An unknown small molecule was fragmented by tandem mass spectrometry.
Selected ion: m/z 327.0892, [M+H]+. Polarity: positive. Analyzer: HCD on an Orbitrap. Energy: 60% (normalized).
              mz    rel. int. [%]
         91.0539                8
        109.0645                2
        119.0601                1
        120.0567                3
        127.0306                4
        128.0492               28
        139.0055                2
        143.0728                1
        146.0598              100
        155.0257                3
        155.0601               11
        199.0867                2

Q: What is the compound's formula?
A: C18H15ClN2O2
Q: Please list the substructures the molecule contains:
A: amide, benzene ring, pyridine, aryl chloride
Q: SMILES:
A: n1c(C(=O)NCCOc2ccc(Cl)cc2)ccc2ccccc12
